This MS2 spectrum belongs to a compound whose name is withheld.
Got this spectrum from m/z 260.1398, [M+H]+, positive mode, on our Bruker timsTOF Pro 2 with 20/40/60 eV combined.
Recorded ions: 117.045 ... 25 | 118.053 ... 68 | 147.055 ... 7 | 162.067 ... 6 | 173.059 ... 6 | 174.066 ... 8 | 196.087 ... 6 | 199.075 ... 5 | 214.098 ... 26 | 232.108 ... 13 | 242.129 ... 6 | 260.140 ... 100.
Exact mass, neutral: 259.1321. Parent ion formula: C14H18N3O2+. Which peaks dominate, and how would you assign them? 232.108 C12H14N3O2+; 214.098 C12H12N3O+; 174.066 C9H8N3O+; 118.053 C7H6N2+; 117.045 C7H5N2+. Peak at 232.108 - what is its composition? C12H14N3O2+. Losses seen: C2H4 (ethylene) to 232.108. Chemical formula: C14H17N3O2. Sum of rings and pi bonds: 8. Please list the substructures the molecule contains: amide, alcohol, pyridine, imidazole. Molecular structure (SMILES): O=C(NCC(O)C1CCC1)c1ccc2nccn2c1.
